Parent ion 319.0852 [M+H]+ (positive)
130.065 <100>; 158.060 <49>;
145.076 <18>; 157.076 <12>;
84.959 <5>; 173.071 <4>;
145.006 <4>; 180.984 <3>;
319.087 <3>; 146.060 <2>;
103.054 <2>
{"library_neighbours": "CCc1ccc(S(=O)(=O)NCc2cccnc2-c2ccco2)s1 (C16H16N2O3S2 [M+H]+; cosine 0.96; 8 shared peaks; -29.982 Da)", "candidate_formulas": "C9H21Cl2N4O2P (0.0 ppm), C14H14N4O3S (-2.3 ppm), C15H20Cl2O3 (-3.2 ppm), C9H17F2N2O6P (-4.1 ppm), C22H10N2O (-4.4 ppm); 33 CHNOPSFCl formulas within 5 ppm", "formula": "C14H14N4O3S", "fragments": "173.071 C10H9N2O+; 158.060 C10H8NO+; 157.076 C10H9N2+; 145.076 C9H9N2+; 130.065 C9H8N+", "smiles": "Cn1cc(S(=O)(=O)NCc2cccnc2-c2ccco2)cn1", "instrument": "Orbitrap ID-X", "collision_energy": "NCE 45"}
